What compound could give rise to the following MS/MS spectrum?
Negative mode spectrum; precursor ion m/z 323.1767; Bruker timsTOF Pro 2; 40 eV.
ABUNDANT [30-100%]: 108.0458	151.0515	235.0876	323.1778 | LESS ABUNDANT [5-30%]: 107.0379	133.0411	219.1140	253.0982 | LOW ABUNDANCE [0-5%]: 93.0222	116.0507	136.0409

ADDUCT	[M-H]-
FORMULA	C20H24N2O2
SMILES	Cc1cc(=O)c(C(=O)NC2c3ccccc3CCC2C(C)C)c[nH]1
